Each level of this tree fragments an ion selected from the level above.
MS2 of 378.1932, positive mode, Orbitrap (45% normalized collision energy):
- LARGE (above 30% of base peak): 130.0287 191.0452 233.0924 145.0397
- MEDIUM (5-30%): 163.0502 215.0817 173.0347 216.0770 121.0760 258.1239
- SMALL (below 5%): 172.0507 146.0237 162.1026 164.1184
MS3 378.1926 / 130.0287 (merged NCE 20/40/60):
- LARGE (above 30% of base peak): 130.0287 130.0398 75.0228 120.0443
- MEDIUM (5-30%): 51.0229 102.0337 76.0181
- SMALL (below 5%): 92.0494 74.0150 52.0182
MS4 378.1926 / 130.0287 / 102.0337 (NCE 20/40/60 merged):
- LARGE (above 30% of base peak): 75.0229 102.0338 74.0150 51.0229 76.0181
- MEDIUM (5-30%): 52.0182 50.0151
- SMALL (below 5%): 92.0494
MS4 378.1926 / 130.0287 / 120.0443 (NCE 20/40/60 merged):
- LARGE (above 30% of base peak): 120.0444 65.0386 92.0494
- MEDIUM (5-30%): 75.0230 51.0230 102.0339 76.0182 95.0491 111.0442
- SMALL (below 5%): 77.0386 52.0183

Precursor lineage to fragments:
C21H24N5O2+, minus C13H20N4O gives C8H4NO+, minus CO gives C7H4N+
adduct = [M+H]+
formula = C21H23N5O2
smiles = CC(C)n1nc(C(=O)N2CCN(c3ccccn3)CC2)c2ccccc2c1=O
